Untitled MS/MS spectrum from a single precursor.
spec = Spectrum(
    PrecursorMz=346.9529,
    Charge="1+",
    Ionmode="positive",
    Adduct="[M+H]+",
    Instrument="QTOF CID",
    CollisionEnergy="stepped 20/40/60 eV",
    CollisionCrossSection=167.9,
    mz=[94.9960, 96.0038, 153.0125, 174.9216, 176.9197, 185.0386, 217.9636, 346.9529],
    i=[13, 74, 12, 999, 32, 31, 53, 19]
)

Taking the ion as [M+H]+, the neutral mass is 346.9529 - 1.0073 = 345.9456 Da.
Allowing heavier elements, C11H11BrN2O2S2 fits at +3.2 ppm (RDBE 7).
Main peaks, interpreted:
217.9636 C7H9BrNS+, loss of C4H3NO2S
185.0386 C7H9N2O2S+, loss of C4H3BrS
174.9216 C5H4BrS+, loss of C6H8N2O2S
96.0038 C5H4S+, loss of C6H8BrN2O2S
Observed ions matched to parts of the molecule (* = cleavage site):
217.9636 *CN(C)Cc1cc(Br)cs1
185.0386 *CN(C)Cc1nc(C(=O)O)cs1
174.9216 *Cc1cc(Br)cs1
96.0038 *Cc1cc(*)cs1
Formula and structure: C11H11BrN2O2S2; s1cc(C(=O)O)nc1CN(C)Cc1cc(Br)cs1
